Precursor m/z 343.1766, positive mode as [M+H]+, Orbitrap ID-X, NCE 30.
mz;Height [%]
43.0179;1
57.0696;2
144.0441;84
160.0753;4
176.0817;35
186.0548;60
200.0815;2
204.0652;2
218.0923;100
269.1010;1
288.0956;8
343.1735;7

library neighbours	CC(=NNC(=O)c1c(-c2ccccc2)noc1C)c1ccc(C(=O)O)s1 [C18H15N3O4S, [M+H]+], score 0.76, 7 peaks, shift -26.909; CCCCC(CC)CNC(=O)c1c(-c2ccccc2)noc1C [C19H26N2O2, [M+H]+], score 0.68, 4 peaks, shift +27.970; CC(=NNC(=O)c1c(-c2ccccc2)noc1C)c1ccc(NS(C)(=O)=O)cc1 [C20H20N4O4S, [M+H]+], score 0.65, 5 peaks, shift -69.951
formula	C18H22N4O3
fragments	218.0923 C11H12N3O2+; 186.0548 C11H8NO2+; 176.0817 C9H10N3O+; 160.0753 C10H10NO+; 144.0441 C9H6NO+
groups	amide, urea, benzene ring
smiles	Cc1onc(-c2ccccc2)c1C(=O)NNC(=O)NC1CCCCC1
